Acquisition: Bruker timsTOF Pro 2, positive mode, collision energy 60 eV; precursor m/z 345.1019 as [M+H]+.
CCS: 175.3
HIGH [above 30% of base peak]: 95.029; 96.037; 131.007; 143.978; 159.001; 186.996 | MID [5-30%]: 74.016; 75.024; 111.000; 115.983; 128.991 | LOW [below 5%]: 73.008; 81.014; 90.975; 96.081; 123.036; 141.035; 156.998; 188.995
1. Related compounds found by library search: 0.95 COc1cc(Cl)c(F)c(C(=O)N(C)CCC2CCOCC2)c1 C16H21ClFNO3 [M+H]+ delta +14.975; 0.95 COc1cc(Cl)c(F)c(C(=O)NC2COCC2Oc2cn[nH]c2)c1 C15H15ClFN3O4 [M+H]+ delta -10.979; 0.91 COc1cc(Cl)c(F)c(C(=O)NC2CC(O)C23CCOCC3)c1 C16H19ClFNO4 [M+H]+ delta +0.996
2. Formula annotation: C15H18ClFN2O4
3. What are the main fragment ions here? 186.996 C8H5ClFO2+; 159.001 C7H5ClFO+; 95.029 C6H4F+
4. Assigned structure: COc1cc(Cl)c(F)c(C(=O)N2CCCC(O)(CC(N)=O)C2)c1
